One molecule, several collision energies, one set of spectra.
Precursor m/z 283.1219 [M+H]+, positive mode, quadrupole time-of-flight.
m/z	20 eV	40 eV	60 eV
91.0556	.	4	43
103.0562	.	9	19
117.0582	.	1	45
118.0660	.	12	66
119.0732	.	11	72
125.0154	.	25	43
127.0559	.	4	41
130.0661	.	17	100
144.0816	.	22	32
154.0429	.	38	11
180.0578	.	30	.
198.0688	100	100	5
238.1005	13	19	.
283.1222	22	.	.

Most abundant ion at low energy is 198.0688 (C10H13ClNO+); at high energy it is 130.0661 (C9H8N+).
Formula: C14H19ClN2O2
Smiles: c1cccc(Cl)c1C1CN(C(=O)C(C)(C)N)CCO1
